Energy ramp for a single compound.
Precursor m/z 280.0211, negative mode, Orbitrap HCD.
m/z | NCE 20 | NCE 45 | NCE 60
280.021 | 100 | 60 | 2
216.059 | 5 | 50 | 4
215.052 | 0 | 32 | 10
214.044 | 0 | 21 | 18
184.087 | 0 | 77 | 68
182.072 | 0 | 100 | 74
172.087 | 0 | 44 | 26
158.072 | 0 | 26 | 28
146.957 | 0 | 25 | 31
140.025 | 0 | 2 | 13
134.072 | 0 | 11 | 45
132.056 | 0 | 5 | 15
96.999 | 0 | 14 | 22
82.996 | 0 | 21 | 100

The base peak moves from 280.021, C11H10N3O2S2-, at the lowest energy to 82.996, C4H3S-, at the highest.
Determine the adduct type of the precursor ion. [M-H]-. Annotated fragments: 146.957 C4H3O2S2-; 134.072 C7H8N3-; 132.056 C7H6N3-; 82.996 C4H3S-. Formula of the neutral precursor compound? C11H11N3O2S2. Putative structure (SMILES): O=S(=O)(Nc1cnc(C2CC2)nc1)c1ccsc1.
